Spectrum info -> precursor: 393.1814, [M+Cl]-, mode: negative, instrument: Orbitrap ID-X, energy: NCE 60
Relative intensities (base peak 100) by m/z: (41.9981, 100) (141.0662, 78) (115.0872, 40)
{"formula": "C18H26N6O2", "smiles": "CCCc1c(NC(=O)NC(CCC)C(N)=O)cnn1-c1cc(C)ccn1"}
